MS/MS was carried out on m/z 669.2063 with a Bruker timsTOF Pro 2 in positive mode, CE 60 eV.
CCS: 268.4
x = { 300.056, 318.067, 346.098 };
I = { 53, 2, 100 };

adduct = [2M+Na]+
neutral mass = 323.1081
formula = C15H15F2N3O3
rdbe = 9
